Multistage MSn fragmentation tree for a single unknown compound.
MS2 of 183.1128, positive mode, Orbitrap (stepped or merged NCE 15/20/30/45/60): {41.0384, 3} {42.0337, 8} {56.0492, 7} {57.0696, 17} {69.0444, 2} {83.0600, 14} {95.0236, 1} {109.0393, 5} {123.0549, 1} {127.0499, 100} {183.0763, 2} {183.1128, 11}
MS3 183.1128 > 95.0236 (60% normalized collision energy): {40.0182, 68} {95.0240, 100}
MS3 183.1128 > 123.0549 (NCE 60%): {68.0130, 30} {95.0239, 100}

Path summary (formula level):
C9H15N2O2+ -(C5H12O)-> C4H3N2O+
C9H15N2O2+ -(C3H8O)-> C6H7N2O+
- Ion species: [M+H]+
- Predicted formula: C9H14N2O2
- Structure, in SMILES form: OC(=O)c1cn(C(C)(C)C)nc1C
